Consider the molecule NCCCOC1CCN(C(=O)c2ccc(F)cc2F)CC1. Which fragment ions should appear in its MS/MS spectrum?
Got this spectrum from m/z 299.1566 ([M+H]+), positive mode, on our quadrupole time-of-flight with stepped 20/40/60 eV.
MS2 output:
[113.021:0.21] [141.016:1.00] [170.042:0.02] [224.089:0.22] [299.157:0.32]
